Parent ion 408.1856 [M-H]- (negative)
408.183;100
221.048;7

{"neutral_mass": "409.1921", "candidate_formulas": "C19H25F2N5O3 (+0.8 ppm), C24H28ClN3O (+1.9 ppm), C23H33Cl2NO (-2.6 ppm), C17H30F2N3O4P (-3.2 ppm); 44 CHNOPSFCl formulas within 5 ppm", "formula": "C24H28ClN3O", "fragments": "221.048 C11H10ClN2O-", "class": "Piperidines / Phenylpiperidines", "smiles": "CCc1c(C(=O)NCCc2ccc(N3CCCCC3)cc2)[nH]c2ccc(Cl)cc12", "instrument": "Orbitrap ID-X", "collision_energy": "20% (normalized)"}
